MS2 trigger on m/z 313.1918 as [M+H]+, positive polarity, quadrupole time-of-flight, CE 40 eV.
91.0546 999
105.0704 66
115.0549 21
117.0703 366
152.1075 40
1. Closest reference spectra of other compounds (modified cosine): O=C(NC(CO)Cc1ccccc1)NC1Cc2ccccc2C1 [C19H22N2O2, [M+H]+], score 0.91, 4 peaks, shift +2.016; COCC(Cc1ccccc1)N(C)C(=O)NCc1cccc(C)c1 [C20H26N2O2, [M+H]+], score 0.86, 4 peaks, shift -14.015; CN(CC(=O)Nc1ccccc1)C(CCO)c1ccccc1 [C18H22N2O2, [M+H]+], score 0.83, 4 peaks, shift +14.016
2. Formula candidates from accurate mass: C19H24N2O2 (+2.4 ppm), C14H24F4N2O (+6.6 ppm), C16H28N2O2S (-8.4 ppm), C14H22F2N6 (-9.2 ppm); 26 CHNOPSFCl formulas within 10 ppm
3. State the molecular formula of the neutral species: C19H24N2O2
4. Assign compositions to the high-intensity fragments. 117.0703 C9H9+; 105.0704 C8H9+; 91.0546 C7H7+
5. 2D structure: O=C(NCCCc1ccccc1)NC(CO)Cc1ccccc1
